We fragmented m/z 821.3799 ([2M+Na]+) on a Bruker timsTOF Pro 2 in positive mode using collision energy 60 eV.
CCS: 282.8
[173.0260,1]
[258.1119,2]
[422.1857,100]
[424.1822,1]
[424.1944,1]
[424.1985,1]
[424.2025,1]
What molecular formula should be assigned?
C22H26FN3O3
Compute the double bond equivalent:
11
What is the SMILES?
COc1ccc(C(=O)NCCc2nc3cc(F)ccc3n2C)c(OCC(C)C)c1
